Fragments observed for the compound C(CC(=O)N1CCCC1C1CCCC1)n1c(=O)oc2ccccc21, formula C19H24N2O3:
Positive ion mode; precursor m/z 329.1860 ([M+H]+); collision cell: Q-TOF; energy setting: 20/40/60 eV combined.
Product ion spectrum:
67.055 (2), 77.039 (33), 79.054 (3), 81.070 (15), 104.050 (6), 123.118 (5), 136.040 (15), 140.144 (14), 148.040 (100), 190.051 (80), 194.155 (10), 207.077 (3), 329.187 (82)
CCS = 180.7
